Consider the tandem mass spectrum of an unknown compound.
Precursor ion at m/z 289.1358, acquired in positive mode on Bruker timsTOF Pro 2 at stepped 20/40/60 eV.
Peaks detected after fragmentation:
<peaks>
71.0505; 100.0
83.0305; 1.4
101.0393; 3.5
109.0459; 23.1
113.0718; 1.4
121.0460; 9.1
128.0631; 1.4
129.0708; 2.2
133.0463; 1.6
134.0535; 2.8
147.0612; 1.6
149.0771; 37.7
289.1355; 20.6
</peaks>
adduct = [M+H]+
neutral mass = 288.1274
precursor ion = C16H18FN2O2+
fragments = 149.0771 C10H10F+; 121.0460 C8H6F+; 109.0459 C7H6F+; 71.0505 C4H7O+
diagnostic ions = 109.0459 = fluorobenzyl
formula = C16H17FN2O2
rdbe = 9
groups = benzene ring, aryl fluoride
smiles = C1CCC1(c1cccc(F)c1)c1nc(C2CCCO2)no1
